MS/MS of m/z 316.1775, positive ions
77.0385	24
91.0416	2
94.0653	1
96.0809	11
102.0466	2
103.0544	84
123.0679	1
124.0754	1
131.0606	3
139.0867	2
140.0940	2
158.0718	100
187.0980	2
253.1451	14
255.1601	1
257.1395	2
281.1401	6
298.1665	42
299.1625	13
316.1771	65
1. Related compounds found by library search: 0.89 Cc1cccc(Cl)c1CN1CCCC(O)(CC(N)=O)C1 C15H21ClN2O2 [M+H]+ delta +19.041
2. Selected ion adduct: [M+H]+
3. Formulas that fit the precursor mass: C16H21N5O2 (+2.2 ppm), C13H25ClF3N3 (+4.2 ppm), C15H25NO6 (+6.5 ppm), C13H25N5O2S (-8.5 ppm); 24 CHNOPSFCl formulas within 10 ppm
4. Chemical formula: C16H21N5O2
5. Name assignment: 2-{3-hydroxy-1-[(2-phenyl-2H-1,2,3-triazol-4-yl)methyl]piperidin-3-yl}acetamide
6. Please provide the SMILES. NC(=O)CC1(O)CCCN(Cc2cnn(-c3ccccc3)n2)C1
7. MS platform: Bruker timsTOF Pro 2
8. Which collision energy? 20/40/60 eV combined
9. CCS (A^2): 176.3
